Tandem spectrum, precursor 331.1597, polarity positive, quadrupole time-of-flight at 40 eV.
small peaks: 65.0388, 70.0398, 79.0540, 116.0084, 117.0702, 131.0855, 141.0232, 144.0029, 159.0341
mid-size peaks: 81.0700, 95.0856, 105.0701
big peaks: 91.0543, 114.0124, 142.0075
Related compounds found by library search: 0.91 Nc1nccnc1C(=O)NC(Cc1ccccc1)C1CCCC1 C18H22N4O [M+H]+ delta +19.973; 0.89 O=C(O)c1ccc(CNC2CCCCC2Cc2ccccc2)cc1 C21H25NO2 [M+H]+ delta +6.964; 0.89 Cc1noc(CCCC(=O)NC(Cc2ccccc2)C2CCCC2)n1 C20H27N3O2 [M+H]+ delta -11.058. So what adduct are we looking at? [M+H]+. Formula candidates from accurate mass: C14H29ClFO3P (-0.8 ppm), C17H22N4OS (+3.0 ppm), C8H21F2N8O2P (+9.4 ppm); 45 CHNOPSFCl formulas within 10 ppm. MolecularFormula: C17H22N4OS. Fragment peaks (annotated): 159.0341 C4H7N4OS+; 142.0075 C4H4N3OS+; 117.0702 C9H9+; 114.0124 C3H4N3S+; 105.0701 C8H9+; 95.0856 C7H11+; 91.0543 C7H7+; 81.0700 C6H9+. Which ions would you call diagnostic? 91.0543 = benzyl/tropylium. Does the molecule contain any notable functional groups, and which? amide; thioether; benzene ring. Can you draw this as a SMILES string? O=C(CSc1nnc[nH]1)NC1CCCCC1Cc1ccccc1. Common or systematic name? N-(2-benzylcyclohexyl)-2-(4H-1,2,4-triazol-3-ylsulfanyl)acetamide.
